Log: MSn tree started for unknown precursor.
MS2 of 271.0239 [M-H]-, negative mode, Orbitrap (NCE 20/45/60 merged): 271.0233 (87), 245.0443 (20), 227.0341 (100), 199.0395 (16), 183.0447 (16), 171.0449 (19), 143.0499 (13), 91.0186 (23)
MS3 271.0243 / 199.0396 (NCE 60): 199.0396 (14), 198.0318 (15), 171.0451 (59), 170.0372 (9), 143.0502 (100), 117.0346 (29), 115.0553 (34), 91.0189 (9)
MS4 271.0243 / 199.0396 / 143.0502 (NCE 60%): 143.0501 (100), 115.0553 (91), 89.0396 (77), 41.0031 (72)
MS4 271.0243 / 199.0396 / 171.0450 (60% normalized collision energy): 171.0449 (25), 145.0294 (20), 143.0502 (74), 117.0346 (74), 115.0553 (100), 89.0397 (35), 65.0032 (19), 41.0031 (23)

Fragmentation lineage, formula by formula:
C14H7O6-, minus C2O3 gives C12H7O3-, minus C2O2 gives C10H7O-
C14H7O6-, minus C2O3 gives C12H7O3-, minus CO gives C11H7O2-
Formula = C14H8O6
Class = 1-benzopyrans
Smiles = O=C(O)c1cc(O)c2c(=O)c3cc(O)ccc3oc2c1
Name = 2,8-dihydroxy-9-oxo-9h-xanthene-6-carboxylic acid
